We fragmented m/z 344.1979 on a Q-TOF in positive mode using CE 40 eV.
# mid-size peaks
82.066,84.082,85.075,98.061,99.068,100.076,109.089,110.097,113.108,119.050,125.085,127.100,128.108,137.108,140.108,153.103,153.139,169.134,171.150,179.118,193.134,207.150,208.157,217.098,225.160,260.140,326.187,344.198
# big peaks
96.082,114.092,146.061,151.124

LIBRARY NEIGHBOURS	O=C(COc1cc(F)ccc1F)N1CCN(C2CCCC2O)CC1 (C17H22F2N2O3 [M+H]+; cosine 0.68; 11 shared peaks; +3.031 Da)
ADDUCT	[M+H]+
CANDIDATE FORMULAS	C19H25N3O3 (+3.0 ppm), C15H29F3NO2P (+5.3 ppm), C24H25NO (-8.7 ppm); 39 CHNOPSFCl formulas within 10 ppm
FORMULA	C19H25N3O3
FRAGMENTS	326.187 C19H24N3O2+, 260.140 C14H18N3O2+, 151.124 C9H15N2+, 146.061 C9H8NO+, 114.092 C6H12NO+, 110.097 C7H12N+, 109.089 C7H11N+, 96.082 C6H10N+
SMILES	CC(Oc1ccccc1C#N)C(=O)N1CCN(C2CCCC2O)CC1
NAME	2-({1-[4-(2-hydroxycyclopentyl)piperazin-1-yl]-1-oxopropan-2-yl}oxy)benzonitrile
